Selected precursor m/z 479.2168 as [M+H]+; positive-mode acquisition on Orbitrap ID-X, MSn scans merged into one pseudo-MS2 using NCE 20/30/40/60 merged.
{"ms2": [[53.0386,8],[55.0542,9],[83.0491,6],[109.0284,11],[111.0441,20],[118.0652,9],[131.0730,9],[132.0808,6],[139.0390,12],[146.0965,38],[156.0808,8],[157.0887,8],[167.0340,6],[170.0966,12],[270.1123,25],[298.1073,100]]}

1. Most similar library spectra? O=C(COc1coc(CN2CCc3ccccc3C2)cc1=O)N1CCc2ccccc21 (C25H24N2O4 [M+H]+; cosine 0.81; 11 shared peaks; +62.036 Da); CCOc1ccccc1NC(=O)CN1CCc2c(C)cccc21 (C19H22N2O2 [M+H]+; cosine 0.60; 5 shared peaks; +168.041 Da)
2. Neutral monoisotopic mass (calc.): 478.2104
3. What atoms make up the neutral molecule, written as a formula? C27H30N2O6
4. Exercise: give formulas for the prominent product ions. 298.1073 C17H16NO4+; 270.1123 C16H16NO3+; 146.0965 C10H12N+
5. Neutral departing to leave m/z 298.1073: C10H15NO2
6. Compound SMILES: COc1ccc(CCNC(=O)COc2coc(CN3c4ccccc4CC3C)cc2=O)cc1OC
